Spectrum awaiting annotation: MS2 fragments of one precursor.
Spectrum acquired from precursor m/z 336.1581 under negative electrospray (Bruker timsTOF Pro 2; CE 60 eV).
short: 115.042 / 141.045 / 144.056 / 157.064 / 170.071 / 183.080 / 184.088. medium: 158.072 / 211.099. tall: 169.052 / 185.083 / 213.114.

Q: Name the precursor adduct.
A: [M-H]-
Q: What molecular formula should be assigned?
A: C17H19N7O
Q: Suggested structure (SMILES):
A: Cn1ccc(NC(=O)N2CCCC2c2nc(-c3ccccc3)n[nH]2)n1
Q: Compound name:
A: N-(1-methyl-1H-pyrazol-3-yl)-2-(3-phenyl-1H-1,2,4-triazol-5-yl)pyrrolidine-1-carboxamide
